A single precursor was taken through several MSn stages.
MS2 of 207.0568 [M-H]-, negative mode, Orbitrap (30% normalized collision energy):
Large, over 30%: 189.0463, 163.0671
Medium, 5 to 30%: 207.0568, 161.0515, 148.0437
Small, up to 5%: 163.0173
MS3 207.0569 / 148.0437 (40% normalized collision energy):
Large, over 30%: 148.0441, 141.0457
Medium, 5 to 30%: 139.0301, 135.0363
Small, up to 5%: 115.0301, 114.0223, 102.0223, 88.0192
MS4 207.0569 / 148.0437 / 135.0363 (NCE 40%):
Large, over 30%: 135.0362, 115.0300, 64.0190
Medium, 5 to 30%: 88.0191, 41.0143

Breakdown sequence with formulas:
C10H8FN2O2-, minus C2H3O2 gives C8H5FN2-, minus CH gives C7H4FN2-
1. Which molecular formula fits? C10H9FN2O2
2. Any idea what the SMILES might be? O=C(O)CCc1nc2c(F)cccc2[nH]1
